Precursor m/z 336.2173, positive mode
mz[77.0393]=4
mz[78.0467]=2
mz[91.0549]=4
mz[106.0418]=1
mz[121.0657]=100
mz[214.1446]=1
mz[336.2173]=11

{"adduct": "[M+H]+", "formula": "C19H29NO4", "precursor_ion": "C19H30NO4+", "smiles": "COc1ccc(COCC(O)CN2CCOC3CCCCC32)cc1", "instrument": "Bruker timsTOF Pro 2", "collision_energy": "stepped 20/40/60 eV", "ccs": "174.4"}
